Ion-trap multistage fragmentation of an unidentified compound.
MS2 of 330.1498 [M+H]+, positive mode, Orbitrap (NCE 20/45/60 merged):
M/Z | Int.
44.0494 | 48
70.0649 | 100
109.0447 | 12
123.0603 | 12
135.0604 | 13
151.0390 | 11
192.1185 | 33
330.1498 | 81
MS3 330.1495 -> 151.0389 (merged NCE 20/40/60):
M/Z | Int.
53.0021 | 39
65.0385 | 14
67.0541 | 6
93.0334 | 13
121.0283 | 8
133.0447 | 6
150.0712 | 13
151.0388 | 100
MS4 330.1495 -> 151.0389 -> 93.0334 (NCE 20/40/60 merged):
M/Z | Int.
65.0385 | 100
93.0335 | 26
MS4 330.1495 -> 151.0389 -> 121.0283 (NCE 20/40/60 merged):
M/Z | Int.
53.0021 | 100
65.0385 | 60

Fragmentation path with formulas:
C19H21FNO3+ -(C11H14FN)-> C8H7O3+ -(C2H2O2)-> C6H5O+
C19H21FNO3+ -(C11H14FN)-> C8H7O3+ -(CH2O)-> C7H5O2+
{"formula": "C19H20FNO3", "class": "Piperidines / Phenylpiperidines", "name": "paroxetine", "smiles": "Fc1ccc(C2CCNCC2COc2ccc3c(c2)OCO3)cc1"}
